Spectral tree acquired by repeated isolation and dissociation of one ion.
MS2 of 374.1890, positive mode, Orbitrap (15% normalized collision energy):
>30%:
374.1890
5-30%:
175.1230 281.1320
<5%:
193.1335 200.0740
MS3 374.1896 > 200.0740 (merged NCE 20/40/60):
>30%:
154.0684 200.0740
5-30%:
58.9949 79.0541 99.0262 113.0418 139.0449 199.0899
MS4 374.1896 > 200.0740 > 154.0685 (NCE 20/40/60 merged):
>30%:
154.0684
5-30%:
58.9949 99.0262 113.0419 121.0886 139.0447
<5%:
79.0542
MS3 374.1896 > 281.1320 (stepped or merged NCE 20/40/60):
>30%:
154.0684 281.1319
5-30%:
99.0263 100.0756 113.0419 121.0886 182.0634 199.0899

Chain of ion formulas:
C20H28N3O2S+ -(C6H7N)-> C14H21N2O2S+
1. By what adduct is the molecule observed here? [M+H]+
2. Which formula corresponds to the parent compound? C20H27N3O2S
3. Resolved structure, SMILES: CC(C)c1nc(CC(=O)N2CCC(O)(Cc3ccncc3)CC2)sc1C
